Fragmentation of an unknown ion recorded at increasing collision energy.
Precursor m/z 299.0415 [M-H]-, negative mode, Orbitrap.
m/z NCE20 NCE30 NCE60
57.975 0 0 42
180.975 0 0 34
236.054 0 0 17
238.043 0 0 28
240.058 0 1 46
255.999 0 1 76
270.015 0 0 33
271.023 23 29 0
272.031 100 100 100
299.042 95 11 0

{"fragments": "272.031 C15H11ClNS-; 271.023 C15H10ClNS-; 270.015 C15H9ClNS-; 255.999 C14H7ClNS-; 240.058 C15H11ClN-; 238.043 C15H9ClN-; 236.054 C15H10NS-; 180.975 C8H4ClNS-", "formula": "C16H13ClN2S", "smiles": "Cc1ccccc1C1=NCC(=S)Nc2ccc(Cl)cc21"}
